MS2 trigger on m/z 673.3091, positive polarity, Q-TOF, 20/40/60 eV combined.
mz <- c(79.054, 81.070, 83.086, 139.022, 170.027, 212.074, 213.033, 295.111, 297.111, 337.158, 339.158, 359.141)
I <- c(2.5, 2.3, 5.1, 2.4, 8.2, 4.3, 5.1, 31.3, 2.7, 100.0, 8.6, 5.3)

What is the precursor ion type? [2M+H]+. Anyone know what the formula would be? C17H24N2O3S. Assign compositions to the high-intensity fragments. 337.158 C17H25N2O3S+; 295.111 C14H19N2O3S+; 170.027 C7H8NO2S+. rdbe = 7. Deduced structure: C1CC=CC1CC(=O)NCc1cccc(S(=O)(=O)NC(C)C)c1.
